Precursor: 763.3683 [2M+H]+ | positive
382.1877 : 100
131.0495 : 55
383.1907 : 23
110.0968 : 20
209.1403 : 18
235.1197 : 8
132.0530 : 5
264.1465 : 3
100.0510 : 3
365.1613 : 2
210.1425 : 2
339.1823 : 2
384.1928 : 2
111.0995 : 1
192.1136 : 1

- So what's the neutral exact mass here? 381.1801
- Which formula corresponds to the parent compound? C20H23N5O3
- What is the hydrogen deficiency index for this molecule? 12
- Structural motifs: urea; benzene ring; pyrrolidine; furan
- Structure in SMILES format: c1cccc2cc(CNC(=O)N3CCC(C4CC4)C3c3n[nH]c(=O)n3C)oc12
- Which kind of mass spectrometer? Bruker timsTOF Pro 2
- Energy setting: 20/40/60 eV combined
- Collision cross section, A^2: 256.5
